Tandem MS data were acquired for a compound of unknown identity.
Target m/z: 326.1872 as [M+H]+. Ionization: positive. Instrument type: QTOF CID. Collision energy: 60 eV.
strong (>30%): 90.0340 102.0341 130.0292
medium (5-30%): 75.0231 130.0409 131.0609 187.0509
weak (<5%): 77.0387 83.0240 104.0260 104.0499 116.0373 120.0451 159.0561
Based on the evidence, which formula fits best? C19H23N3O2
Resolved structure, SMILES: Cc1noc(-c2ccccc2C(=O)NC2CC2C2CCCCC2)n1
